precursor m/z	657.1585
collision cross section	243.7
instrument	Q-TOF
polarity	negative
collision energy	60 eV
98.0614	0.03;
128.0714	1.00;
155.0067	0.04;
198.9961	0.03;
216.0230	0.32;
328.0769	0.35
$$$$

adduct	[2M-H]-
neutral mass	329.0830
formula	C15H17ClFNO4
rdbe	7
name	3-(4-chloro-3-fluorophenyl)-3-[2-(oxolan-2-yl)acetamido]propanoic acid
smiles	O=C(O)CC(NC(=O)CC1CCCO1)c1ccc(Cl)c(F)c1
